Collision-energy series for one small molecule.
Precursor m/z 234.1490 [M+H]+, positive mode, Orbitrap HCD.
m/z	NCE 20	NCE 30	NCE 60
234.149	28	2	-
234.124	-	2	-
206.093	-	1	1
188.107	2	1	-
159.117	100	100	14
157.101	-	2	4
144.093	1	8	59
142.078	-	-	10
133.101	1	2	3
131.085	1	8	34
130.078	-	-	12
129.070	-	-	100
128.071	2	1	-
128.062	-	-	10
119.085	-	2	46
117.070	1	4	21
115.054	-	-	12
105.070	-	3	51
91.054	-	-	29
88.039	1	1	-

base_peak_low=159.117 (C12H15+); base_peak_high=129.070 (C10H9+)
Question: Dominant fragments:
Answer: 159.117 C12H15+, 144.093 C11H12+, 131.085 C10H11+, 130.078 C10H10+, 129.070 C10H9+, 119.085 C9H11+, 117.070 C9H9+, 115.054 C9H7+
Question: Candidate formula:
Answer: C14H19NO2
Question: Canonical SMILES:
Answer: Cc1cccc(C2CCCN2CC(=O)O)c1C
